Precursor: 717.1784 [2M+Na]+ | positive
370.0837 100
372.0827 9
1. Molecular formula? C16H17N3O4S
2. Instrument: Bruker timsTOF Pro 2
3. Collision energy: 40 eV
4. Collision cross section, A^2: 258.9
